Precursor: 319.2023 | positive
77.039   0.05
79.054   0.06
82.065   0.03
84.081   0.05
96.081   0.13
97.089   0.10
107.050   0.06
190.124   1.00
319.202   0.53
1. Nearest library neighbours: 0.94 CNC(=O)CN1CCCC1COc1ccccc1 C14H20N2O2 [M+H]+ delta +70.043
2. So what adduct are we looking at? [M+H]+
3. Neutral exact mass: 318.1943
4. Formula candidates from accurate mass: C15H27FN2O4 (-1.5 ppm), C18H26N2O3 (+2.1 ppm), C12H27N6O2P (+5.4 ppm); 17 CHNOPSFCl formulas within 10 ppm
5. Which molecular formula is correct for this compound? C18H26N2O3
6. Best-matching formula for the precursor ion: C18H27N2O3+
7. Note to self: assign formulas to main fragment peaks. 190.124 C12H16NO+, 97.089 C6H11N+, 96.081 C6H10N+
8. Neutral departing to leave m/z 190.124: C6H11NO2
9. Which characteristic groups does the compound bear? amide; tertiary amine; benzene ring; pyrrolidine
10. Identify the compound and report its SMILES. O=C(CN1CCCC1COc1ccccc1)NCC1CCCO1
11. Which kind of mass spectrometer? Bruker timsTOF Pro 2
12. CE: 20/40/60 eV combined
13. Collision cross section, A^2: 181.2
